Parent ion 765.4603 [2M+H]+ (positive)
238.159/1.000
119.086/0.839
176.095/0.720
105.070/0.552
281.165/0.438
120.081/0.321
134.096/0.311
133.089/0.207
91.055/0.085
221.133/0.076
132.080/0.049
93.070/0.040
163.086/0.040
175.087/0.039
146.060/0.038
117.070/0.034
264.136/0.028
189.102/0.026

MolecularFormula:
C23H30N2O3
What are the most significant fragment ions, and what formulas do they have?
281.165 C18H21N2O+, 176.095 C10H12N2O+, 134.096 C9H12N+, 133.089 C9H11N+, 120.081 C8H10N+, 119.086 C9H11+, 105.070 C8H9+, 91.055 C7H7+
Motif-indicating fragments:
91.055 = benzyl/tropylium
Candidate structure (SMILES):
C1CC(OCc2ccc(CNC(=O)NCc3ccc(CC)cc3)cc2)CCO1
Which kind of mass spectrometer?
Bruker timsTOF Pro 2
Collision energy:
60 eV
CCS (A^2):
280.4
